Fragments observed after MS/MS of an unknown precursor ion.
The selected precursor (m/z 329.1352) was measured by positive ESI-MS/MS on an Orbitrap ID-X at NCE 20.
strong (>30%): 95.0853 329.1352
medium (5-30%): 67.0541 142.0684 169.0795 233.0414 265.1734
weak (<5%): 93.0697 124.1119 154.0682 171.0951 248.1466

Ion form [M+H]+; neutral M computed as 329.1352 - 1.0073 = 328.1279.
At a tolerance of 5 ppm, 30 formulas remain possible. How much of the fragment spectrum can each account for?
C15H24N2O2S2 0.0 ppm, 100%
C13H18F2N6S -0.8 ppm, 92%
C12H22F2N2O4S +3.3 ppm, 85%
C10H19F3N6OS -4.2 ppm, 85%
C8H21FN8OS2 +4.7 ppm, 85%
In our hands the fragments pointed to C15H24N2O2S2: 0.0 ppm, RDBE 5.
Going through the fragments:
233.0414 C8H13N2O2S2+, loss of C7H12
171.0951 C8H15N2S+, loss of C7H10O2S
169.0795 C8H13N2S+, loss of C7H12O2S
154.0682 C8H12NS+, loss of C7H13NO2S
142.0684 C7H12NS+, loss of C8H13NO2S
95.0853 C7H11+, loss of C8H14N2O2S2
93.0697 C7H9+, loss of C8H16N2O2S2
67.0541 C5H7+, loss of C10H18N2O2S2
Assign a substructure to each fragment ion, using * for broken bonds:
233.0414 *S(=O)(=O)NCCc1csc(C(C)C)n1
171.0951 *NCCc1csc(C(C)C)n1
169.0795 *NCCc1csc(C(C)C)n1
154.0682 *CCc1csc(C(C)C)n1
The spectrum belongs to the C15H24N2O2S2 compound CC(C)c1nc(CCNS(=O)(=O)CC2CC3(CC3)C2)cs1.
